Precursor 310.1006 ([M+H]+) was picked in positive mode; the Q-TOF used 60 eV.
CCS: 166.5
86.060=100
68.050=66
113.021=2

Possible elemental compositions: C7H19ClF2N5O2P (+0.1 ppm), C11H20ClF4NS (-2.5 ppm), C14H13F2N3O3 (+2.7 ppm), C14H16ClF4N (+8.4 ppm); 48 CHNOPSFCl formulas within 10 ppm
Which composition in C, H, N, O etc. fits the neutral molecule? C14H13F2N3O3
Which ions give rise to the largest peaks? 86.060 C4H8NO+, 68.050 C4H6N+
Annotated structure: CC(=O)N1CC(O)CC1c1nc(-c2ccc(F)c(F)c2)no1
